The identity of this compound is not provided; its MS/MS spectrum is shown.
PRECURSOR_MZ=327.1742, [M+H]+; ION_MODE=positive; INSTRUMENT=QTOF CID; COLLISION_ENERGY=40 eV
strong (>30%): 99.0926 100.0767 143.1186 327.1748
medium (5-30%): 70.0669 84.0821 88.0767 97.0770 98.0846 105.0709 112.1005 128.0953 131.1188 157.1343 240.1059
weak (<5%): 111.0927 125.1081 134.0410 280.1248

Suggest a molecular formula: C16H26N2O3S
Common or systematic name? 2-{4-[2-(2,5-dimethylbenzenesulfonyl)ethyl]piperazin-1-yl}ethan-1-ol
What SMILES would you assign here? Cc1ccc(C)c(S(=O)(=O)CCN2CCN(CCO)CC2)c1
